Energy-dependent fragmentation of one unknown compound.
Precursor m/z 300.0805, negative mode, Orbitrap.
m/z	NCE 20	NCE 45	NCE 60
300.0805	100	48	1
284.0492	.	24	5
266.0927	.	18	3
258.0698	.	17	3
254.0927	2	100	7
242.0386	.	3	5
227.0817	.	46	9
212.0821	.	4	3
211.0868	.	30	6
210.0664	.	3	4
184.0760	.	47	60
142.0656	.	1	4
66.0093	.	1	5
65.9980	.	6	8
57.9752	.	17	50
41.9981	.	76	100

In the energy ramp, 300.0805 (C15H14N3O2S-) starts as the base peak and 41.9981 (CNO-) ends as it.
{"adduct": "[M-H]-", "fragments": "284.0492 C14H10N3O2S-; 258.0698 C13H12N3OS-; 254.0927 C14H12N3O2-; 211.0868 C13H11N2O-; 41.9981 CNO-", "formula": "C15H15N3O2S", "smiles": "C1(c2ccc(C)cc2)CC(=O)Nc2[nH]c(SC)nc(=O)c21"}
